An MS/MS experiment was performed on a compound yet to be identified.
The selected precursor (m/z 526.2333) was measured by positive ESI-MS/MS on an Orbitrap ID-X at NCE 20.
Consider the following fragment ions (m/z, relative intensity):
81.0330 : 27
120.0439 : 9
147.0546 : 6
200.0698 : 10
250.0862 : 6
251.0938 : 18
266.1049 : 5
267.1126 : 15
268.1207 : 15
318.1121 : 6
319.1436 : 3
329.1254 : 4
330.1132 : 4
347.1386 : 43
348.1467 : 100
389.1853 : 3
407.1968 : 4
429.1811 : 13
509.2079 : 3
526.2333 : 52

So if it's [M+H]+, the molecule itself is 526.2333 - 1.0073 = 525.2260 Da.
Neutral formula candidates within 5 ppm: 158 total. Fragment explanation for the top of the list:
C21H29F2N9O5 +0.1 ppm, 100%
C29H33F2N3O2S -0.2 ppm, 100%
C31H31N3O5 -0.7 ppm, 100%
C26H32ClN7O3 +1.0 ppm, 99%
Tied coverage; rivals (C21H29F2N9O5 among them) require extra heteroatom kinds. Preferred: C31H31N3O5, -0.7 ppm, RDBE 18.
Fragment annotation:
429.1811 C26H25N2O4+, loss of C5H7NO
348.1467 C21H20N2O3+, loss of C10H12NO2
347.1386 C21H19N2O3+, loss of C10H13NO2
268.1207 C16H16N2O2+, loss of C15H16NO3
267.1126 C16H15N2O2+, loss of C15H17NO3
251.0938 C16H13NO2+, loss of C15H19N2O3
200.0698 C12H10NO2+, loss of C19H22N2O3
120.0439 C7H6NO+, loss of C24H26N2O4
81.0330 C5H5O+, loss of C26H27N3O4
Cleaved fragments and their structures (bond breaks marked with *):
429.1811 *C(=O)c1ccccc1NC(*)c1ccc(OC)c(COc2c(C)cc(NC(C)=O)cc2C)c1
348.1467 *Cc1cc(C2Nc3ccccc3C(=O)N2Cc2ccco2)ccc1OC
347.1386 *Cc1cc(C2Nc3ccccc3C(=O)N2Cc2ccco2)ccc1OC
200.0698 *c1ccccc1C(=O)N(*)Cc1ccco1
Likely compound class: Diazanaphthalenes / Benzodiazines
Pretty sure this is COc1ccc(C2Nc3ccccc3C(=O)N2Cc2ccco2)cc1COc1c(C)cc(NC(C)=O)cc1C - formula checks out as C31H31N3O5.
Some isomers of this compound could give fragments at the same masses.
